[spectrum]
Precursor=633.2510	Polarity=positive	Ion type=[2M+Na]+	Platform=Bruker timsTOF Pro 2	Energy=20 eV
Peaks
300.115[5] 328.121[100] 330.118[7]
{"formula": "C14H19N5OS", "precursor_ion": "C28H38N10NaO2S2+", "fragments": "328.121 C14H19N5NaOS+", "groups": "amide, thioether, benzene ring", "smiles": "CCC(C)NC(=O)CSc1nnnn1-c1ccc(C)cc1"}
